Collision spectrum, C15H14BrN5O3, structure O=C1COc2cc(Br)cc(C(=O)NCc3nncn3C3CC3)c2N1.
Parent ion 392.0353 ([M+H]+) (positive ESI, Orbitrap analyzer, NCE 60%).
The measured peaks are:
70.0397 12 C2H4N3+
97.0506 10 C3H5N4+
110.0710 100 C5H8N3+
119.0363 20
122.0709 55 C6H8N3+
139.0975 68 C6H11N4+
215.9655 13
253.9450 22 C9H5BrNO3+
